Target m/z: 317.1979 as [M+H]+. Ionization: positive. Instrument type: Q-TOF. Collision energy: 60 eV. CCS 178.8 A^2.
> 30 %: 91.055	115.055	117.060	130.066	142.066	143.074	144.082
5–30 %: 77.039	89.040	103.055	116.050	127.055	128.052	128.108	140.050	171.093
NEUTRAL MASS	316.1899
FRAGMENTS	128.108 C7H14NO+, 91.055 C7H7+, 89.040 C7H5+
DIAGNOSTIC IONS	91.055 = benzyl/tropylium; 77.039 = phenyl
FORMULA	C17H24N4O2
GROUPS	methoxy, tertiary amine, benzene ring, morpholine
SMILES	COCc1ccccc1-n1cc(CN2CC(C)OC(C)C2)nn1
NAME	(2R,6S)-4-({1-[2-(methoxymethyl)phenyl]-1H-1,2,3-triazol-4-yl}methyl)-2,6-dimethylmorpholine
